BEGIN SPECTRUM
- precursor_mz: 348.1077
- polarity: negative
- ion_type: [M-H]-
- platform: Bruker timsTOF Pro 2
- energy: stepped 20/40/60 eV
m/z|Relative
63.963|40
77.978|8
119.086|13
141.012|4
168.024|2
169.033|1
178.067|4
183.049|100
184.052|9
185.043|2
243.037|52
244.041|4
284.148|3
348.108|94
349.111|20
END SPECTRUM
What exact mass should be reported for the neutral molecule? 349.1148
Formula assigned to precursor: C18H19FNO3S-
Exercise: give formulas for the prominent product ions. 243.037 C10H10FNO3S-; 183.049 C9H11O2S-; 178.067 C10H9FNO-; 77.978 CH2O2S-; 63.963 O2S-
m/z 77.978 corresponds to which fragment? CH2O2S-
Product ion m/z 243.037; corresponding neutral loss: C8H9
Determine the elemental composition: C18H20FNO3S
How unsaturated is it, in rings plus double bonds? 9
Detected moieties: amide; sulfone; benzene ring; aryl fluoride
Compound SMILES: Cc1cccc(CS(=O)(=O)CC(=O)NCc2ccc(C)c(F)c2)c1
